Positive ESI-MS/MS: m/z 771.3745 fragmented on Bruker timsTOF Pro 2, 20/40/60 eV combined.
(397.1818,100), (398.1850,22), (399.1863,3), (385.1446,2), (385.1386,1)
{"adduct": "[2M+Na]+", "formula": "C17H25F3N4O2", "rdbe": "6"}
